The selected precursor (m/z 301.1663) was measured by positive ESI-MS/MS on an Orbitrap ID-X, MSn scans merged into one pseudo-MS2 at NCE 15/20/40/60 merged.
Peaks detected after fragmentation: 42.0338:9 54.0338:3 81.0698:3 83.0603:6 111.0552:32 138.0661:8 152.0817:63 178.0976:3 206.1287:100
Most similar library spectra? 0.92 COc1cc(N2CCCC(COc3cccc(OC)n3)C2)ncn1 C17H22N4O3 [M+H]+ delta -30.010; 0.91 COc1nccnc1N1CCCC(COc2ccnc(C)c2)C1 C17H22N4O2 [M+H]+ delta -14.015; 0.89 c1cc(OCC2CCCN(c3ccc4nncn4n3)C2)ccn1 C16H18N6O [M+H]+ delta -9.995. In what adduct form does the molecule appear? [M+H]+. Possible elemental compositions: C16H20N4O2 (+1.3 ppm), C12H25FO7 (+2.0 ppm), C14H25N2O3P (-4.2 ppm); 13 CHNOPSFCl formulas within 5 ppm. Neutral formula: C16H20N4O2. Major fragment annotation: 206.1287 C11H16N3O+; 152.0817 C7H10N3O+; 138.0661 C6H8N3O+; 111.0552 C5H7N2O+; 42.0338 C2H4N+. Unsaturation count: 9. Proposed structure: c1(N2CCCC(COc3ccncc3)C2)nccn(C)c1=O.
